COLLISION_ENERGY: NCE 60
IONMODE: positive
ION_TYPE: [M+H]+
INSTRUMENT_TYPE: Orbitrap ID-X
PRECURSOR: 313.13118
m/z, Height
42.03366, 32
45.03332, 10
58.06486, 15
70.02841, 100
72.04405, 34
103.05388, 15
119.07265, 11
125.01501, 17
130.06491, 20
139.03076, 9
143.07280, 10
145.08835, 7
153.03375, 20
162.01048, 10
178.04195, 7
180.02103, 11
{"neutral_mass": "312.1241", "precursor_ion": "C15H22ClN2O3+", "fragments": "130.06491 C9H8N+; 125.01501 C7H6Cl+; 72.04405 C3H6NO+; 70.02841 C3H4NO+; 42.03366 C2H4N+", "diagnostic_ions": "125.01501 = chlorobenzyl", "formula": "C15H21ClN2O3", "rdbe": "6", "groups": "methoxy, urea, benzene ring, morpholine, aryl chloride", "smiles": "COCC(C)NC(=O)N1CCOC(c2ccc(Cl)cc2)C1"}
